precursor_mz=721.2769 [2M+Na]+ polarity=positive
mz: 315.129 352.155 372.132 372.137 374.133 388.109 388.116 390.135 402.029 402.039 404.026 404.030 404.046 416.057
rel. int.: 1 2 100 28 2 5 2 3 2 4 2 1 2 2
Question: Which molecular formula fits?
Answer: C20H19N3O3
Question: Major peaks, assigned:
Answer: 372.132 C20H19N3NaO3+
Question: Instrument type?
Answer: Bruker timsTOF Pro 2
Question: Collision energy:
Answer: 20 eV
Question: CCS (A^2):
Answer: 263.1
